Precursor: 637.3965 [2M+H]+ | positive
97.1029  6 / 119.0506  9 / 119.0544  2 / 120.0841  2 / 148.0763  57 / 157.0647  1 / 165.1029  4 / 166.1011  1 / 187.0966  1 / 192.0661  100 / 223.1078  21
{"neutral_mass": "318.1943", "formula": "C18H26N2O3", "fragments": "223.1078 C11H15N2O3+; 192.0661 C10H10NO3+; 148.0763 C9H10NO+", "smiles": "CNC(=O)c1cccc(CNC(=O)COC2CCCCC2C)c1", "instrument": "Bruker timsTOF Pro 2", "collision_energy": "60 eV", "ccs": "260.1"}
